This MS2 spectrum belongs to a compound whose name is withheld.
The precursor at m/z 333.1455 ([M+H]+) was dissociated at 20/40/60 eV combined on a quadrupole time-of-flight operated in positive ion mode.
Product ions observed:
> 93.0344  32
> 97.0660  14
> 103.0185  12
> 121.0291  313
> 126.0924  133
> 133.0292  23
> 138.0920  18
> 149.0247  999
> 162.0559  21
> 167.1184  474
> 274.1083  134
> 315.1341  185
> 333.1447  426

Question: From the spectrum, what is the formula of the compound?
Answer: C17H20N2O5
Question: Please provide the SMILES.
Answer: CNC(=O)C12CCOCC1CN(C(=O)c1cccc(C(=O)O)c1)C2
